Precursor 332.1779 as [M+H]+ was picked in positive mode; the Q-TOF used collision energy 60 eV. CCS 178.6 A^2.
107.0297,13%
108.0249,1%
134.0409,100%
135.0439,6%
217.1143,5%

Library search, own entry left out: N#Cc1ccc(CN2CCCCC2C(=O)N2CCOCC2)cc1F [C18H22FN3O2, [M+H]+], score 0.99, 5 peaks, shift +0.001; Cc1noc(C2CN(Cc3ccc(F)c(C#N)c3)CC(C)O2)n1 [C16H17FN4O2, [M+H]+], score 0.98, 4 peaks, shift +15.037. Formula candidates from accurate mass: C20H26ClNO (+1.0 ppm), C18H22FN3O2 (+3.1 ppm), C11H19F2N9O (+7.7 ppm), C9H26ClN7O4 (-8.6 ppm); 36 CHNOPSFCl formulas within 10 ppm. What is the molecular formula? C18H22FN3O2. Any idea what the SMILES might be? N#Cc1cccc(CN2CCCCC2C(=O)N2CCOCC2)c1F.
